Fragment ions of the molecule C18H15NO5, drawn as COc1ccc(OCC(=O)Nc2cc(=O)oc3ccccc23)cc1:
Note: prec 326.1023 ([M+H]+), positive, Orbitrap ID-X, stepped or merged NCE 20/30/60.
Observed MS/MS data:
strong (>30%): 124.0517 [C7H8O2+] 137.0596 [C8H9O2+] 162.0549 [C9H8NO2+] 174.0549 [C10H8NO2+] 202.0498 [C11H8NO3+] 326.1024 [C18H16NO5+]
medium (5-30%): 95.0489 [C6H7O+] 109.0281 [C6H5O2+] 109.0646 [C7H9O+] 125.0595 [C7H9O2+] 146.0598 [C9H8NO+] 163.0389 [C9H7O3+]
